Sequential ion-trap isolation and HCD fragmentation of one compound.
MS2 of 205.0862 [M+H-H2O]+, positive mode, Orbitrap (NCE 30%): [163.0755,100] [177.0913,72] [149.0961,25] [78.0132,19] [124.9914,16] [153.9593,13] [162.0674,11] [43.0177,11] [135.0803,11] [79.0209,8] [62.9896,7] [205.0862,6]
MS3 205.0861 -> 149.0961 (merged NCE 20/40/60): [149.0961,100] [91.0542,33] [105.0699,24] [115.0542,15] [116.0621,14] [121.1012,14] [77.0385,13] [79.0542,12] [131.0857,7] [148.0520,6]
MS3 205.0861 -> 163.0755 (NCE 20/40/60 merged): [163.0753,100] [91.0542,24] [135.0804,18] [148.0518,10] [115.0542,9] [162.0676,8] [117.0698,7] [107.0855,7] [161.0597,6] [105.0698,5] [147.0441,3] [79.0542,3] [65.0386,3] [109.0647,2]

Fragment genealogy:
C12H13O3+ -(C2O2)-> C10H13O+
C12H13O3+ -(C2H2O)-> C10H11O2+
Formula	C12H14O4
Smiles	CC1=CC2=C(C)C(=O)C(C)(O)C(O)C2=CO1
Name	(7R,8R)-7,8-dihydroxy-3,5,7-trimethyl-8H-isochromen-6-one
